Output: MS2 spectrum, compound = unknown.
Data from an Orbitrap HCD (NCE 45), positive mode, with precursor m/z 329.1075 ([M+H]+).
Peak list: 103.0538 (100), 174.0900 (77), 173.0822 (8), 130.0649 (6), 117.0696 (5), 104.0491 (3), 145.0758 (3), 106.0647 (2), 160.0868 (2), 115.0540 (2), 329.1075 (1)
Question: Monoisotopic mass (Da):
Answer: 328.0994
Question: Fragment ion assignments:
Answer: 174.0900 C9H10N4+; 173.0822 C9H9N4+
Question: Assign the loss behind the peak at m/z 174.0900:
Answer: C7H7O2S
Question: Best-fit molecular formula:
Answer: C16H16N4O2S
Question: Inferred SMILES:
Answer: Cc1ccc(S(=O)(=O)Nn2nnc(-c3ccccc3)c2C)cc1
Question: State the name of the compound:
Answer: 4-methyl-N-(5-methyl-4-phenyl-1H-1,2,3-triazol-1-yl)benzenesulfonamide
